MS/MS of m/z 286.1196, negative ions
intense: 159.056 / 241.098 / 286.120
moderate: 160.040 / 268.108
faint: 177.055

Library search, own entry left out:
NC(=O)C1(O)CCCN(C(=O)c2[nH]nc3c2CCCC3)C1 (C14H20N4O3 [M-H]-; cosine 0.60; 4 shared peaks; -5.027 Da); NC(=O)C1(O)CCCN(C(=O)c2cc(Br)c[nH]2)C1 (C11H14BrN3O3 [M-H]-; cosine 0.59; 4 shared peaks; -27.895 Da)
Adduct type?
[M-H]-
Formula:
C15H17N3O3
Annotation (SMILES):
NC(=O)C1(O)CCN(C(=O)c2cccc3cc[nH]c23)CC1
Record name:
4-hydroxy-1-(1H-indole-7-carbonyl)piperidine-4-carboxamide
Which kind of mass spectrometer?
Orbitrap ID-X
CE:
NCE 20%
